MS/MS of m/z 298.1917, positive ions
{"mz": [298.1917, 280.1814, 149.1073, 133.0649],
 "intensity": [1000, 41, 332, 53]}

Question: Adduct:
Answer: [M+H]+
Question: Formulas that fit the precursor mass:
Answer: C18H23N3O (+1.0 ppm), C15H24FN3O2 (-2.8 ppm), C10H27N5O3S (+3.2 ppm), C16H28NO2P (-4.5 ppm); 6 CHNOPSFCl formulas within 5 ppm
Question: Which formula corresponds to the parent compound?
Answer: C18H23N3O
Question: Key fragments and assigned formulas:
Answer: 280.1814 C18H22N3+, 149.1073 C9H13N2+, 133.0649 C9H9O+
Question: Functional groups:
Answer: amide; benzene ring; imidazole
Question: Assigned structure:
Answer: N(CC1CCCn2cc(C)nc21)C(=O)c1cc(C)ccc1C
Question: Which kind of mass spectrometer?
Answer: Orbitrap ID-X
Question: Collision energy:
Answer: NCE 20%
